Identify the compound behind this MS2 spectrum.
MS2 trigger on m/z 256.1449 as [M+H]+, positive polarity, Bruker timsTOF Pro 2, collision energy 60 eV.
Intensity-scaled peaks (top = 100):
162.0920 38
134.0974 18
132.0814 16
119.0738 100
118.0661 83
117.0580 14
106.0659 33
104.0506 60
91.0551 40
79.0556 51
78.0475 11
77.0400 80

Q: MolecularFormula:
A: C15H17N3O
Q: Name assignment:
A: 4-[ethyl(methyl)amino]-N-(pyridin-3-yl)benzamide
Q: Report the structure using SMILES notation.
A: CCN(C)c1ccc(C(=O)Nc2cccnc2)cc1
